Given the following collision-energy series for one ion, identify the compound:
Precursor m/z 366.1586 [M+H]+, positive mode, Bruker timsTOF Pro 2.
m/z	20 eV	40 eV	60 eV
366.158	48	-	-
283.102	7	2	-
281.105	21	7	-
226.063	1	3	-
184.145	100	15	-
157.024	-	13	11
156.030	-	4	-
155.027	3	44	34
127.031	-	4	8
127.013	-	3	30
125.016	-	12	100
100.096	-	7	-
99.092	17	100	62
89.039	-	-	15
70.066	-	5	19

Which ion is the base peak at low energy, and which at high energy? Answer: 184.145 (C9H18N3O+) and 125.016 (C7H6Cl+), respectively.
Fragments	281.105 C14H18ClN2O2+; 184.145 C9H18N3O+; 155.027 C8H8ClO+; 125.016 C7H6Cl+; 99.092 C5H11N2+; 89.039 C7H5+; 70.066 C4H8N+
Formula	C18H24ClN3O3
Smiles	C(=O)(CN1CCN(C(=O)Cc2cc(Cl)ccc2OC)CC1)NC1CC1
